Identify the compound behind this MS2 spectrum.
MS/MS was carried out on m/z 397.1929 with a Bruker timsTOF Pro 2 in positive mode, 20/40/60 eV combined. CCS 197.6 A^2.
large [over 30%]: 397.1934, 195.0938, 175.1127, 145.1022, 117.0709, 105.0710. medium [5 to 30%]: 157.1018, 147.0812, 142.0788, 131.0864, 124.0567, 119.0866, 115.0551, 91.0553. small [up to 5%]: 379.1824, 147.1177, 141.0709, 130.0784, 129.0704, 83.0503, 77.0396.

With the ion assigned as [M+H]+, the free molecule has mass 397.1929 - 1.0073 = 396.1856.
Mass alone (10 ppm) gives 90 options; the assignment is C23H25FN2O3, error +1.8 ppm, RDBE 12.
Fragments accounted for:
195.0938 C10H12FN2O+, loss of C13H14O2
124.0567 C7H7FN+, loss of C16H19NO3
Structural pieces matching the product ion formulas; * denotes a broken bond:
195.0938 *NC1CCN(c2ccccc2F)C1=O
124.0567 *CN(*)c1ccccc1F
The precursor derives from N-[1-(2-fluorophenyl)-2-oxopyrrolidin-3-yl]-4-(4-methylphenyl)oxane-4-carboxamide (C23H25FN2O3), SMILES Cc1ccc(C2(C(=O)NC3CCN(c4ccccc4F)C3=O)CCOCC2)cc1.
